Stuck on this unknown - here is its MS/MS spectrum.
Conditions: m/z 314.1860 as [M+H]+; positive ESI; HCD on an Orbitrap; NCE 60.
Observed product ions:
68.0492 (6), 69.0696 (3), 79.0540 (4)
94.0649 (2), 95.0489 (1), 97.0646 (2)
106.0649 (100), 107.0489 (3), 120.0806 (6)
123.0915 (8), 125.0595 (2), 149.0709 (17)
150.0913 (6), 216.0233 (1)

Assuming [M+H]+, subtracting the adduct gives 314.1860 - 1.0073 = 313.1787 Da for the neutral.
Filtering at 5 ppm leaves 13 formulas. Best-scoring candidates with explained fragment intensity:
C18H23N3O2 -1.0 ppm, 99%
C13H24ClN7 +1.8 ppm, 94%
C11H20FN9O +4.0 ppm, 98%
C15H24FN3O3 -4.6 ppm, 99%
Tie-break: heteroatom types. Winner C18H23N3O2 (-1.0 ppm, RDBE 9); runner-up C15H24FN3O3 needs more element kinds.
Fragment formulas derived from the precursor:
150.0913 C9H12NO+, loss of C9H12N2O
149.0709 C8H9N2O+, loss of C10H15NO
123.0915 C7H11N2+, loss of C11H13NO2
120.0806 C8H10N+, loss of C10H14N2O2
106.0649 C7H8N+, loss of C11H16N2O2
79.0540 C6H7+, loss of C12H17N3O2
68.0492 C4H6N+, loss of C14H18N2O2
Portions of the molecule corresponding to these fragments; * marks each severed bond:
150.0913 *C1(n2cccc2)CCOCC1
149.0709 *C(=O)NCCc1ccccn1
123.0915 *NCCc1ccccn1
106.0649 *CCc1ccccn1
Taken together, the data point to EiM08-39196 (C18H23N3O2; O=C(CC1(n2cccc2)CCOCC1)NCCc1ccccn1).
